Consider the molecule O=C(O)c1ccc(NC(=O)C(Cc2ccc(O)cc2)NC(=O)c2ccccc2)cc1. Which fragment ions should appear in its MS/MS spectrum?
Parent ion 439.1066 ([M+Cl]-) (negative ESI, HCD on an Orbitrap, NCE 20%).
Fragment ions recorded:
403.1287   100 [C23H19N2O5-], 297.0867   5 [C16H13N2O4-], 266.0809   7, 160.0397   6 [C9H6NO2-], 136.0399   10 [C7H6NO2-]
